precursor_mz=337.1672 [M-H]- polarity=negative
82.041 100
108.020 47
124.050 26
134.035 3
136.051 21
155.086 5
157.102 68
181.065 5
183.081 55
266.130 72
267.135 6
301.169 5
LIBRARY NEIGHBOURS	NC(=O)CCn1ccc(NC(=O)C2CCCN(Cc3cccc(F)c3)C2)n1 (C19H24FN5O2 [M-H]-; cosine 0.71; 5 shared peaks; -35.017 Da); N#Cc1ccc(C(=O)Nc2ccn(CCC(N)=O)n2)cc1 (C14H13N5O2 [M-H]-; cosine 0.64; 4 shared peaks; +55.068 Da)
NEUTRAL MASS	338.1743
CANDIDATE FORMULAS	C11H24ClFN8O (-0.3 ppm), C19H22N4O2 (+0.6 ppm), C16H32ClO3P (-9.7 ppm); 37 CHNOPSFCl formulas within 10 ppm
FORMULA	C19H22N4O2
FRAGMENTS	266.130 C16H16N3O-, 183.081 C13H11O-, 157.102 C12H13-, 108.020 C4H2N3O-, 82.041 C3H4N3-
GROUPS	amide, benzene ring, pyrazole
SMILES	NC(=O)CCn1ccc(NC(=O)C2CC23CCCc2ccccc23)n1
INSTRUMENT	Bruker timsTOF Pro 2
COLLISION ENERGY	40 eV
CCS	189.9
